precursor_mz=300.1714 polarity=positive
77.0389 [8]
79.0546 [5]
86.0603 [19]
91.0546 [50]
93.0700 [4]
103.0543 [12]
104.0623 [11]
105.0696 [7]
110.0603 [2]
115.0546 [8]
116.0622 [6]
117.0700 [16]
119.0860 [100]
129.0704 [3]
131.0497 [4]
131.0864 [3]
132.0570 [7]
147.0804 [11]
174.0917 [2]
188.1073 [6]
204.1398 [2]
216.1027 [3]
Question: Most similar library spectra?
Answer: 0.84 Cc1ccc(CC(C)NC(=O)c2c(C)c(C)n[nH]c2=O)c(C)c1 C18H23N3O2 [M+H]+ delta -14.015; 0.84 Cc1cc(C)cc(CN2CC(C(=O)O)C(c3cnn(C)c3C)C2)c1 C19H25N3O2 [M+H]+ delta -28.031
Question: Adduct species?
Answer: [M+H]+
Question: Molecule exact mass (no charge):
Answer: 299.1634
Question: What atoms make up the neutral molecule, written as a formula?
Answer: C17H21N3O2
Question: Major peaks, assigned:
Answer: 119.0860 C9H11+; 117.0700 C9H9+; 103.0543 C8H7+; 91.0546 C7H7+; 86.0603 C4H8NO+
Question: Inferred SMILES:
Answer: Cc1cc2c(cc1C)OC(C(=O)N(C)CCn1cccn1)C2
Question: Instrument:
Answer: Bruker timsTOF Pro 2
Question: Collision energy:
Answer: 60 eV
Question: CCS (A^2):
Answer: 173.8
